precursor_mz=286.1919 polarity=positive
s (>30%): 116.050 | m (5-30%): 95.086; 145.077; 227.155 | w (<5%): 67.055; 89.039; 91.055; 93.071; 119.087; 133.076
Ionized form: [M+H]+
Elemental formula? C17H23N3O
For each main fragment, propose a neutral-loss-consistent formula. 227.155 C15H19N2+, 116.050 C8H6N+, 95.086 C7H11+
What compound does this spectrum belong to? 3-{[(4-cyanophenyl)methyl]amino}-3-cyclohexylpropanamide
What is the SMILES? N#Cc1ccc(CNC(CC(N)=O)C2CCCCC2)cc1
Which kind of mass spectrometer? Bruker timsTOF Pro 2
CE: 40 eV
Collision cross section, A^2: 176.2
